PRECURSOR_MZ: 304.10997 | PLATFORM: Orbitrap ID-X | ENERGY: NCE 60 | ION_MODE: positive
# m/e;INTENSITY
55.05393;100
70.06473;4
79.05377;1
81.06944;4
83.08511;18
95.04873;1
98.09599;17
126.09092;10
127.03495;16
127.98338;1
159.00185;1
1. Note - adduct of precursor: [M+H]+
2. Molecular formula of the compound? C17H18ClNO2
3. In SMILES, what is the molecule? O=C(Oc1ccc2ccccc2c1Cl)N1CCCCCC1
